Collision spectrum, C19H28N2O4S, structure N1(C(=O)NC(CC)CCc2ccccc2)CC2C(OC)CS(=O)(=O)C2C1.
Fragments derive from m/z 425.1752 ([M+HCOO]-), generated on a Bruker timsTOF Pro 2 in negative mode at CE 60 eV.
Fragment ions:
82.030:15 92.050:18 110.061:74 115.994:62 122.007:27 123.015:36 129.001:100 140.019:34
CCS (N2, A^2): 212.2
